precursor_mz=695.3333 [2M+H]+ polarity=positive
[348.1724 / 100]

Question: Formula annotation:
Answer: C18H22FN3O3
Question: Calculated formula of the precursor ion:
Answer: C36H45F2N6O6+
Question: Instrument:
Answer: Bruker timsTOF Pro 2
Question: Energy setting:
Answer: 20 eV
Question: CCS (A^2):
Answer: 256.5
